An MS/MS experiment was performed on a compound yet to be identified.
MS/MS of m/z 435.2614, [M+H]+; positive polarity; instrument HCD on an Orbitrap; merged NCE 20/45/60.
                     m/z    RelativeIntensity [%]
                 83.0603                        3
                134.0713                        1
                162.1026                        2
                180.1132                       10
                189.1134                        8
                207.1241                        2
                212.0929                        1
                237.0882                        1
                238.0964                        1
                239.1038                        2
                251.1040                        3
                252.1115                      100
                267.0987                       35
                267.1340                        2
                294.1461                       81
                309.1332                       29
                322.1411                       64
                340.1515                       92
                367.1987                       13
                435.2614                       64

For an [M+H]+ ion, the uncharged species has mass 435.2614 - 1.0073 = 434.2541 Da.
Q: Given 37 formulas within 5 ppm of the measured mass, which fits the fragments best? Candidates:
C19H35FN4O6 +0.1 ppm, 70%
C23H30N8O -0.3 ppm, 79%
C25H33F3N2O -0.9 ppm, 74%
C20H39N2O6P -1.0 ppm, 67%
C21H39ClN2O5 -1.4 ppm, 51%
C23H30N8O accounts for m/z 189.1134 as C10H13N4+, something the runner-up C25H33F3N2O cannot do.
The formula C23H30N8O best accounts for the observed fragments, at -0.3 ppm and RDBE 13.
Observed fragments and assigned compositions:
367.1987 C18H23N8O+, loss of C5H8
322.1411 C16H16N7O+, loss of C7H15N
309.1332 C15H15N7O+, loss of C8H16N
294.1461 C15H16N7+, loss of C8H15NO
189.1134 C10H13N4+, loss of C13H18N4O
Into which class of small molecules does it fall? Diazinanes / Piperazines
Identification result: Ribociclib (C23H30N8O) with SMILES CN(C)C(=O)c1cc2cnc(Nc3ccc(N4CCNCC4)cn3)nc2n1C1CCCC1.
